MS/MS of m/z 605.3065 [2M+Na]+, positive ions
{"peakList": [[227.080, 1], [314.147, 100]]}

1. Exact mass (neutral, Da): 291.1583
2. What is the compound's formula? C15H21N3O3
3. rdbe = 7
4. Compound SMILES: C1CCC(O)(CC(=O)N(C)C)CN1Cc1ccc(C#N)o1
5. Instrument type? Bruker timsTOF Pro 2
6. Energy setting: stepped 20/40/60 eV
7. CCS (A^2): 232.8
